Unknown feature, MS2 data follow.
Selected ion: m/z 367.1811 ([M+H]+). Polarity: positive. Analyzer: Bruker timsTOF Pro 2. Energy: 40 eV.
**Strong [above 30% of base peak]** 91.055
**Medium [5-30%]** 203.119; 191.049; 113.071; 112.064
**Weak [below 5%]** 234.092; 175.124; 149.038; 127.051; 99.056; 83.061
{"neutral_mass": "366.1726", "diagnostic_ions": "91.055 = benzyl/tropylium", "formula": "C17H26N4O3S", "smiles": "CS(=O)(=O)N1CCN(C(=O)N2CCN(Cc3ccccc3)CC2)CC1"}
